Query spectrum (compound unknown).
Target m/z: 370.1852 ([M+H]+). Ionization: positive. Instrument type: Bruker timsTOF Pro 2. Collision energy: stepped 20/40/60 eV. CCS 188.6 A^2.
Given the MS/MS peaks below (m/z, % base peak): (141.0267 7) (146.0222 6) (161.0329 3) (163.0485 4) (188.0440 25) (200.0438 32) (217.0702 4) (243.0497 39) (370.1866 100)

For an [M+H]+ ion, the uncharged species has mass 370.1852 - 1.0073 = 369.1779 Da.
Of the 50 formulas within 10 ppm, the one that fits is C17H22F3N5O (+0.8 ppm, RDBE 8).
Taking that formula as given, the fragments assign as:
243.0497 C9H6F3N4O+, loss of C8H17N
217.0702 C8H8F3N4+, loss of C9H15NO
200.0438 C8H5F3N3+, loss of C9H18N2O
188.0440 C7H5F3N3+, loss of C10H18N2O
We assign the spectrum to 3-[(1-propylcyclobutyl)methyl]-1-{[6-(trifluoromethyl)-[1,2,4]triazolo[4,3-a]pyridin-3-yl]methyl}urea, formula C17H22F3N5O, SMILES CCCC1(CNC(=O)NCc2nnc3ccc(C(F)(F)F)cn23)CCC1.
